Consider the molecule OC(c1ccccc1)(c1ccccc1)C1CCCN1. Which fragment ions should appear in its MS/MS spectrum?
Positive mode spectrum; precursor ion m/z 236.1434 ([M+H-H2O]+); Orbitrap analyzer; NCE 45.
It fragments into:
[130.065, 100.0] [C9H8N+]
[236.143, 59.1] [C17H18N+]
[158.096, 45.0] [C11H12N+]
[208.112, 24.3] [C15H14N+]
[91.054, 16.3] [C7H7+]
[179.085, 14.9] [C14H11+]
[167.085, 13.9] [C13H11+]
[117.057, 13.4] [C8H7N+]
[115.054, 9.1] [C9H7+]
[206.096, 8.8] [C15H12N+]
[191.086, 4.8] [C15H11+]
[178.078, 4.8] [C14H10+]
